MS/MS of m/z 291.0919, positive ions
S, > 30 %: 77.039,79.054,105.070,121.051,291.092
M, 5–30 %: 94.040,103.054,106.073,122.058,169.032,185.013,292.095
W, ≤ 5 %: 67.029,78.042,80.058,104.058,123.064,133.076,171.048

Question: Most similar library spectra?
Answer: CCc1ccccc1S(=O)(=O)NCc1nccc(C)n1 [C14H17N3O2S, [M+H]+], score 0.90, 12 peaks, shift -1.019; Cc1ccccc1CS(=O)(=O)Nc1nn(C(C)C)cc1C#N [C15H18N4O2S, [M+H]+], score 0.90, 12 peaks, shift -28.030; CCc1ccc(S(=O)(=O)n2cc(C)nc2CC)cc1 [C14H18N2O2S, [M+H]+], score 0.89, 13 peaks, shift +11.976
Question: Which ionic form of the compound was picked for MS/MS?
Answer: [M+H]+
Question: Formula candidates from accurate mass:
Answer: C7H20Cl2N6S (-0.3 ppm), C13H14N4O2S (+3.0 ppm), C10H13ClF2N6 (-4.2 ppm), C7H14ClF3N6O (-8.1 ppm), C10H18N4O2S2 (-8.6 ppm); 47 CHNOPSFCl formulas within 10 ppm
Question: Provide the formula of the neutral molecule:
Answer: C13H14N4O2S
Question: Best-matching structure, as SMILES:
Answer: CCc1cccc(S(=O)(=O)Nc2c(C#N)cnn2C)c1
Question: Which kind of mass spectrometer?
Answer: Bruker timsTOF Pro 2
Question: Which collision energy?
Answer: stepped 20/40/60 eV
Question: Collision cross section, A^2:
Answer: 166.7
